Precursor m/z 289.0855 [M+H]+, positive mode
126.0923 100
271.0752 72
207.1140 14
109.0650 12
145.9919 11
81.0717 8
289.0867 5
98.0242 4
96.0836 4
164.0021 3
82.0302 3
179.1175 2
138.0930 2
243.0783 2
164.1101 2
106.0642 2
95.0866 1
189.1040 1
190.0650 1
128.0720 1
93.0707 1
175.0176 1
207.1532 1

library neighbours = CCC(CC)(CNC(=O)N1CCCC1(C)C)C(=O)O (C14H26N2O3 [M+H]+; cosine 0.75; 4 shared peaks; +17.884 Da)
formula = C11H16N2O5S
smiles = CC1CCC(C(=O)O)CN1S(=O)(=O)Cc1ccon1
instrument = Bruker timsTOF Pro 2
collision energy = 20 eV
ccs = 153.3
